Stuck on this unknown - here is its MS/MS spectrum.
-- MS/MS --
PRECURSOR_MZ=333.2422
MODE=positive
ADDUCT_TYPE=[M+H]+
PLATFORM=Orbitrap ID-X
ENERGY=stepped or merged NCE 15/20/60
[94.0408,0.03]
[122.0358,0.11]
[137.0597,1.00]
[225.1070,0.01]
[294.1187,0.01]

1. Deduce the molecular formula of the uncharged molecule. C21H32O3
2. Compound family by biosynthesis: Polyketides; Aromatic polyketides; Catechols with side chains
3. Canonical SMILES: CCCCCCCCCC=CC(=O)CCc1ccc(O)c(OC)c1
4. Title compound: 10-Shogaol
